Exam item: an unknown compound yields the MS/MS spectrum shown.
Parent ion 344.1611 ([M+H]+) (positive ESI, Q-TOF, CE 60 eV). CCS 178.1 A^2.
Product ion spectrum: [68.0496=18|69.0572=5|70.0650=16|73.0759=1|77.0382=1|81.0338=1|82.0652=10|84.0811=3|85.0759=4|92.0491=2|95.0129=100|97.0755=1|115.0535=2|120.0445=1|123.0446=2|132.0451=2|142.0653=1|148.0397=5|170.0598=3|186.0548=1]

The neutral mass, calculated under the [M+H]+ assumption, is 344.1611 - 1.0073 = 343.1538 Da.
Accurate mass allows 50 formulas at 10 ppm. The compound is C18H21N3O4 (+1.8 ppm, 10 rings plus double bonds).
Formulas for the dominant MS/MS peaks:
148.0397 C8H6NO2+, loss of C10H16N2O2
95.0129 C5H3O2+, loss of C13H19N3O2
85.0759 C4H9N2+, loss of C14H13NO4
82.0652 C5H8N+, loss of C13H14N2O4
70.0650 C4H8N+, loss of C14H14N2O4; pyrrolinium (proline/pyrrolidine immonium)
69.0572 C4H7N+, loss of C14H15N2O4
68.0496 C4H6N+, loss of C14H16N2O4
Annotation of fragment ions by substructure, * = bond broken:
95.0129 *C(=O)c1ccco1
85.0759 *N(*)C1CCNC1
70.0650 *C1CCNC1
69.0572 *C1CCNC1
The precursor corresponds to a C18H21N3O4 species with structure CN(C(=O)COc1cccc(NC(=O)c2ccco2)c1)C1CCNC1.
